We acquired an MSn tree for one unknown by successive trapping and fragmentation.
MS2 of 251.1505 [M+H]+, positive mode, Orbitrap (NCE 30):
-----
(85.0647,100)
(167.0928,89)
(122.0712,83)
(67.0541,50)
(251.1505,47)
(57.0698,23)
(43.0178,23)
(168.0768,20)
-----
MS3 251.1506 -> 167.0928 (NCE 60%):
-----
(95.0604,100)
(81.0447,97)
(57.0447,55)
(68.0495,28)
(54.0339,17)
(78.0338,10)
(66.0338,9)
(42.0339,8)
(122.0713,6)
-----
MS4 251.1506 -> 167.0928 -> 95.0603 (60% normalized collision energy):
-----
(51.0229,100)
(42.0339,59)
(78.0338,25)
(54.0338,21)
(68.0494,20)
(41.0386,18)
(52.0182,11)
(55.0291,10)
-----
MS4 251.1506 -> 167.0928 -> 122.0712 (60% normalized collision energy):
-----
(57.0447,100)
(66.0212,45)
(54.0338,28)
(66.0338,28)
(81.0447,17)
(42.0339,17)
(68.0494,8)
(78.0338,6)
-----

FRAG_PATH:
C12H19N4O2+ -(C5H8O)-> C7H11N4O+ -(C2H4N2O)-> C5H7N2+
C12H19N4O2+ -(C5H8O)-> C7H11N4O+ -(CH3NO)-> C6H8N3+
{"formula": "C12H18N4O2", "smiles": "CNc1nc(C)cc(C(=O)NCC2CCCO2)n1", "name": "6-methyl-2-(methylamino)-N-[(oxolan-2-yl)methyl]pyrimidine-4-carboxamide"}
